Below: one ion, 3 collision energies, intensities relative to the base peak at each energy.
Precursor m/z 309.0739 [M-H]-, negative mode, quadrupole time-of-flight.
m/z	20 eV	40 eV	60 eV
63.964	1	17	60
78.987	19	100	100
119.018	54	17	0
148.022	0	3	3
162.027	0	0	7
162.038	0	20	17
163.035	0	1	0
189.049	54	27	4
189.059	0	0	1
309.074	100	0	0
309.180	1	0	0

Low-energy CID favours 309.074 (C14H17N2O2S2-), whereas high-energy CID favours 78.987 (CH3O2S-).
Fragments	189.049 C10H9N2S-; 162.038 C9H8NS-; 119.018 C4H7O2S-; 78.987 CH3O2S-; 63.964 O2S-
Formula	C14H18N2O2S2
Smiles	Cc1ccc2sc(NC(C)C3(S(C)(=O)=O)CC3)nc2c1
